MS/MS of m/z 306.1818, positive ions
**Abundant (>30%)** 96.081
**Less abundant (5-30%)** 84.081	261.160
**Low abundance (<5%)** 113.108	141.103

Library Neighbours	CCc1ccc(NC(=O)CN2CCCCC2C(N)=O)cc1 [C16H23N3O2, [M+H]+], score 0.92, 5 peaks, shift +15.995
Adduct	[M+H]+
Formula	C16H23N3O3
Precursor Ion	C16H24N3O3+
Fragments	261.160 C15H21N2O2+, 96.081 C6H10N+, 84.081 C5H10N+
Diagnostic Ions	84.081 = tetrahydropyridinium (piperidine type)
Rdbe	7
Smiles	NC(=O)C1CCCCN1CC(=O)NCCOc1ccccc1
Instrument	Bruker timsTOF Pro 2
Collision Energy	40 eV
Ccs	173.3
